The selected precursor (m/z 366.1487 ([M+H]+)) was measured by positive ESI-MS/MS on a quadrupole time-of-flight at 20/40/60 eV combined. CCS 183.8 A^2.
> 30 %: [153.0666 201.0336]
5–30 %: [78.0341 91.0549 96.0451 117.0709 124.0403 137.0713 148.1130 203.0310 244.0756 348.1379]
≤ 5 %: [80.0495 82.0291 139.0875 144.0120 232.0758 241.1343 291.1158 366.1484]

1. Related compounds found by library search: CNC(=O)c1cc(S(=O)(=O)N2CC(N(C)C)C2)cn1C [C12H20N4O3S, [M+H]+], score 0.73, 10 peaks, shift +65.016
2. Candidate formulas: C9H25ClFN7O3S (+0.6 ppm), C17H23N3O4S (+1.4 ppm), C14H21F6NO3 (-3.1 ppm), C18H24NO5P (+6.1 ppm), C17H26ClF2NOS (+6.2 ppm); 83 CHNOPSFCl formulas within 10 ppm
3. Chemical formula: C17H23N3O4S
4. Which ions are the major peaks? 348.1379 C17H22N3O3S+; 148.1130 C10H14N+; 137.0713 C7H9N2O+; 91.0549 C7H7+; 78.0341 C5H4N+
5. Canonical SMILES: CNC(=O)c1cc(S(=O)(=O)N(C)CC(O)Cc2ccccc2)cn1C
